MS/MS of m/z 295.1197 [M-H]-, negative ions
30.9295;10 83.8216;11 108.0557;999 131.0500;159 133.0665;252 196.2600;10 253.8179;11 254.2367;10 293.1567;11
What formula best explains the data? C16H16N4O2. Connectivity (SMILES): Cc1cccc2oc(C(=O)N3CCC(c4nnc[nH]4)C3)cc12. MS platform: Bruker timsTOF Pro 2. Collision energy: 60 eV. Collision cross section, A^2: 193.0.
